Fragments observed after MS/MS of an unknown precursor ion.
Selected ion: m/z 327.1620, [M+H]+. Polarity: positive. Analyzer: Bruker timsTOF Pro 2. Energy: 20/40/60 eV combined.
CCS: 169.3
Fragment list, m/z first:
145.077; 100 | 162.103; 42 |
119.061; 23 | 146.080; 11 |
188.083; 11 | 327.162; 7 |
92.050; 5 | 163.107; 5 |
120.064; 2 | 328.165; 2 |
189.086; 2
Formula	C18H19FN4O
Groups	urea, benzene ring, pyridine, imidazole, aryl fluoride
Name	1-[2-(4-fluorophenyl)ethyl]-3-({7-methylimidazo[1,2-a]pyridin-2-yl}methyl)urea
Smiles	Cc1ccn2cc(CNC(=O)NCCc3ccc(F)cc3)nc2c1
